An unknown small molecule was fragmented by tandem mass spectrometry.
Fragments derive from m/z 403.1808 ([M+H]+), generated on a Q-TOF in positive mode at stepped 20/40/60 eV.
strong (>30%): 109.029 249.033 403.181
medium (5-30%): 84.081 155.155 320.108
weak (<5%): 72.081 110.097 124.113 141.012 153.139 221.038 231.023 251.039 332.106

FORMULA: C20H26N4O3S
SMILES: Cc1occc1C(=O)Nc1nc(CC(=O)N2CCC(N3CCCC3)CC2)cs1
